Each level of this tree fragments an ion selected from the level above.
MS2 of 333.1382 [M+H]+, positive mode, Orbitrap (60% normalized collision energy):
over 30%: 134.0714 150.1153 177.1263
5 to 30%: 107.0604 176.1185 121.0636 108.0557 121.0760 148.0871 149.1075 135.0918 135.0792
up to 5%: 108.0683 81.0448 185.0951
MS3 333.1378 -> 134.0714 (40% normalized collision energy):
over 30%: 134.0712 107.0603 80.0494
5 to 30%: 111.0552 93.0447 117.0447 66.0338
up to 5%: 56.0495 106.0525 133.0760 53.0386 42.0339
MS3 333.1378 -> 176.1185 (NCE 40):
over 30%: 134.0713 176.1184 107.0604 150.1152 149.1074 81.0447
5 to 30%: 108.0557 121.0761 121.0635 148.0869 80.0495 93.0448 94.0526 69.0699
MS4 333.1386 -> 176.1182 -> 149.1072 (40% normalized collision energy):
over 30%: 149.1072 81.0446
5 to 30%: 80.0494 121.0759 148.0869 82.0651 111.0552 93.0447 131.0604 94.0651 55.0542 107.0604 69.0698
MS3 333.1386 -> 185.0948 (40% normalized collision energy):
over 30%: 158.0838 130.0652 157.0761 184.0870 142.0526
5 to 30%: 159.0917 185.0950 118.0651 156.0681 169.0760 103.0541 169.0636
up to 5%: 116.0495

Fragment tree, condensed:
C16H21N4O2S+ -(C9H13NO2S)-> C7H8N3+
C16H21N4O2S+ -(C6H7NO2S)-> C10H14N3+ -(CHN)-> C9H13N2+
1. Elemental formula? C16H20N4O2S
2. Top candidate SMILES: Cc1ccc(S(=O)(=O)Nc2ccc(N3CCCCC3)nc2)cn1
